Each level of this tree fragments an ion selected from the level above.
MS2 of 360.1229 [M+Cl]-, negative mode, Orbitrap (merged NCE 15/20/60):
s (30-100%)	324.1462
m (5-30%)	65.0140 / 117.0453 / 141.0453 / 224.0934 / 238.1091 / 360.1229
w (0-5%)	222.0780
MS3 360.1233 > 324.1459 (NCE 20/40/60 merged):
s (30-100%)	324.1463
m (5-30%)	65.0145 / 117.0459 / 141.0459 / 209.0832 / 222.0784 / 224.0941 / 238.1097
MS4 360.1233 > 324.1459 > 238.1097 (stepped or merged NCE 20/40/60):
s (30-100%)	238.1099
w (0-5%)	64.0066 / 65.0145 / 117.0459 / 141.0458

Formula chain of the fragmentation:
C17H19ClN5O2- -(ClH)-> C17H18N5O2- -(C4H6O2)-> C13H12N5-
What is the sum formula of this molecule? C17H19N5O2. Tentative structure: Cc1nc(NCC2(O)CCOC2)c2cnn(-c3ccccc3)c2n1.
